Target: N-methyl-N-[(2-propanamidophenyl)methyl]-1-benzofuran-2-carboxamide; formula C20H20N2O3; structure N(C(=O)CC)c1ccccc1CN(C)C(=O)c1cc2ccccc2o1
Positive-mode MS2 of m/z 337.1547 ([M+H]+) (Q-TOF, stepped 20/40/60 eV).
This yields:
mz | RA | label
77.0386 | 3 | C6H5+
79.0542 | 3 | C6H7+
106.0653 | 99 | C7H8N+
132.0447 | 7 | C8H6NO+
144.0812 | 3 | C10H10N+
145.0290 | 4 | C9H5O2+
162.0918 | 100 | C10H12NO+
250.0868 | 3 | C16H12NO2+
263.1179 | 5 | C17H15N2O+
Ion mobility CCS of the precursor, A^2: 182.0
